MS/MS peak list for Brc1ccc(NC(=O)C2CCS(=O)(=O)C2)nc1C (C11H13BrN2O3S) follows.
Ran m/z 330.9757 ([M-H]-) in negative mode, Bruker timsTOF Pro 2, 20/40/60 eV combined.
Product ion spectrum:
63.962 3
78.919 8
90.986 16
132.995 3
184.972 24
264.998 19
267.014 39
330.976 100
CCS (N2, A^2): 168.0
